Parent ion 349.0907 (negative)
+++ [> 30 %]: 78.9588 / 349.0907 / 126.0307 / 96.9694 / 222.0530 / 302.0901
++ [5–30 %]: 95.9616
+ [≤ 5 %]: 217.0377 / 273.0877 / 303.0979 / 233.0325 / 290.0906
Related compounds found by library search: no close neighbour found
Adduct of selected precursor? [M-H]-
Neutral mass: 350.0991
Formulas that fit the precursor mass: C15H24Cl2N2OS (-1.9 ppm), C11H16F2N6O3S (+2.0 ppm), C11H19N4O7P (-3.3 ppm), C15H21Cl2FN2O2 (+4.5 ppm); 54 CHNOPSFCl formulas within 5 ppm
So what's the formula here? C11H19N4O7P
For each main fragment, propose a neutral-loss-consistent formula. 302.0901 C11H17N3O5P-, 222.0530 C7H13NO5P-, 126.0307 C4H4N3O2-, 96.9694 H2O4P-, 78.9588 O3P-
Characteristic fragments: 96.9694 = dihydrogen phosphate, 78.9588 = metaphosphate
Give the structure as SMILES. Cc1ncc([N+](=O)[O-])n1CC(CN1CCOCC1)OP(=O)(O)O
What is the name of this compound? Dextrorotation nimorazole phosphate ester
Instrument: Orbitrap ID-X
Collision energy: NCE 20%
